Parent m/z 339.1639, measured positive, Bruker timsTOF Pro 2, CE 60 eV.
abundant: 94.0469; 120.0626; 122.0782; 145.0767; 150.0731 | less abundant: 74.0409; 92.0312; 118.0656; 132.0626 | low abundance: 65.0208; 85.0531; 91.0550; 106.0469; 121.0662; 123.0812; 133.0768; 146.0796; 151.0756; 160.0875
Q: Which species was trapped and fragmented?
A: [M+H]+
Q: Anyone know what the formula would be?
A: C16H20F2N4O2
Q: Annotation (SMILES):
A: Cc1ccc2[nH]c(CNC(=O)C3COCCN3CC(F)F)nc2c1
Q: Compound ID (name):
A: 4-(2,2-difluoroethyl)-N-[(5-methyl-1H-1,3-benzodiazol-2-yl)methyl]morpholine-3-carboxamide
